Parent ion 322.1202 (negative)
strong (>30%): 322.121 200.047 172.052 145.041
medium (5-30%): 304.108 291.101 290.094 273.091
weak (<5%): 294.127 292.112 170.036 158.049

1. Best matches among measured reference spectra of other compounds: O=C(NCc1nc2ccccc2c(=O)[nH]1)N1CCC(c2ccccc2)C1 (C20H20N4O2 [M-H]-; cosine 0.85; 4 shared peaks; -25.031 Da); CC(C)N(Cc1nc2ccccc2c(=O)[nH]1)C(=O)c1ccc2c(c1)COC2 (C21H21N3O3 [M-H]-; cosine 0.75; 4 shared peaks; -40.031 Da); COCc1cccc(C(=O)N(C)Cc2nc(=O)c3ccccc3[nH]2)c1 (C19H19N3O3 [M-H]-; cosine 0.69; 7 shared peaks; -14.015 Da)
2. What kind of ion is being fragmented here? [M-H]-
3. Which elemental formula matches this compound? C18H17N3O3
4. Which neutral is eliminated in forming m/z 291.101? CH3O
5. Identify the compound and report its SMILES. COCc1cccc(C(=O)NCc2nc3ccccc3c(=O)[nH]2)c1
6. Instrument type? Bruker timsTOF Pro 2
7. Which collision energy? 40 eV
8. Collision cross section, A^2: 182.0
